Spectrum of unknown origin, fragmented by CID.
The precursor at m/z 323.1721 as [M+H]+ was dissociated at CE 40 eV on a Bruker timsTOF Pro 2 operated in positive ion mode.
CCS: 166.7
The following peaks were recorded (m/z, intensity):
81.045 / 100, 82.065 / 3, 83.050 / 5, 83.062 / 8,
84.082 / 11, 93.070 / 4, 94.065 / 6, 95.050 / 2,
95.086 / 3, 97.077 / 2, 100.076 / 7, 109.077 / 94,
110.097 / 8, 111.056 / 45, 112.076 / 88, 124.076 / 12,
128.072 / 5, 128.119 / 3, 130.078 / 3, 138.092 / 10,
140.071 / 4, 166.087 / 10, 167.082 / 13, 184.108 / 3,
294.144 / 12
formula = C15H22N4O4
smiles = CCc1noc(COC2CN(C(=O)C3(C)CCC(=O)NC3)C2)n1
